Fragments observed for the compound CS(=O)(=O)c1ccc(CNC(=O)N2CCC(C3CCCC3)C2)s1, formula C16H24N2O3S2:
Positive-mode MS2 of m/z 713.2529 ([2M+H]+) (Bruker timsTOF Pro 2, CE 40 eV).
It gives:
357.1302,1000  166.1233,149
Ion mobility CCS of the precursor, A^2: 252.3
